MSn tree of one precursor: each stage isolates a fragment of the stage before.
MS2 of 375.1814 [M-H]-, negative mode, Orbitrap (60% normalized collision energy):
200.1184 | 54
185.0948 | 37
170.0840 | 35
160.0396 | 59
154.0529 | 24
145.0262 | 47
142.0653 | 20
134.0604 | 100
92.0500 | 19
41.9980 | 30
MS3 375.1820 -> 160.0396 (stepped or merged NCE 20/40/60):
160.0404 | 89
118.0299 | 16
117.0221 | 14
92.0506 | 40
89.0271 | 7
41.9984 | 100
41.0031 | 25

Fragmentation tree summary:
C22H23N4O2- -(C13H17N3)-> C9H6NO2-
MolecularFormula: C22H24N4O2. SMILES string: CC(=O)c1cccc(NC(=O)Cn2cc(-c3ccc(C)cc3)c(N(C)C)n2)c1.
